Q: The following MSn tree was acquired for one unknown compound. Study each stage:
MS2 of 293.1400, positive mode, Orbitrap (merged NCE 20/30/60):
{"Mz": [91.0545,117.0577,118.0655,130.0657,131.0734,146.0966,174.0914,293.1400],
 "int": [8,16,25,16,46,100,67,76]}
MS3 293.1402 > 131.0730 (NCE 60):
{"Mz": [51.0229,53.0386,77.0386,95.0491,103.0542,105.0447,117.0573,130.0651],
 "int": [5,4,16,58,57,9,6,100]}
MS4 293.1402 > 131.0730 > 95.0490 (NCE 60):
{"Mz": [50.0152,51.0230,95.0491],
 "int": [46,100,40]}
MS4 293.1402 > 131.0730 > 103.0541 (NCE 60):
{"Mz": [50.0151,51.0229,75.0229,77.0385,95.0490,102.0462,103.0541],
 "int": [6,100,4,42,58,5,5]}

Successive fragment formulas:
C17H17N4O+ -(C8H8N3O)-> C9H9N+ -(CH2N)-> C8H7+
{"adduct": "[M+H]+", "formula": "C17H16N4O", "smiles": "c12ccccc1CC(C)N2C(=O)Cn1nnc2ccccc21"}
